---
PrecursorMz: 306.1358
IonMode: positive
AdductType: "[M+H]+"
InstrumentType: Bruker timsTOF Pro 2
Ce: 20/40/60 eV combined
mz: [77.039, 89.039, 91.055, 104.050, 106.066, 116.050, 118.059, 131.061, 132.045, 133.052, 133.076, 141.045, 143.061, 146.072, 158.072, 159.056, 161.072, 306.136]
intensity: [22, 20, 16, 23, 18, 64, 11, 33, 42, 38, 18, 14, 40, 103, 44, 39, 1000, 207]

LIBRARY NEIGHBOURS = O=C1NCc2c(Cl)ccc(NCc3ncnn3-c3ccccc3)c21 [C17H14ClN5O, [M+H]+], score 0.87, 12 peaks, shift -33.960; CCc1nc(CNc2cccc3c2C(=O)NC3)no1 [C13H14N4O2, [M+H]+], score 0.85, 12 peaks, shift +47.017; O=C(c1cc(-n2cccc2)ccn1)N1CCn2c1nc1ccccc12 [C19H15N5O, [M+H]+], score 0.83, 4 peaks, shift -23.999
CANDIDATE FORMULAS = C11H20ClF4N3 (+1.1 ppm), C17H15N5O (+2.8 ppm), C11H22F3NO3S (+4.2 ppm), C13H21ClFN3O2 (-6.9 ppm); 28 CHNOPSFCl formulas within 10 ppm
FORMULA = C17H15N5O
FRAGMENTS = 161.072 C9H9N2O+, 158.072 C9H8N3+, 146.072 C8H8N3+, 132.045 C8H6NO+, 116.050 C8H6N+
DIAGNOSTIC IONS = 77.039 = phenyl
RDBE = 13
SMILES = O=C1NCc2cccc(NCc3ncnn3-c3ccccc3)c21
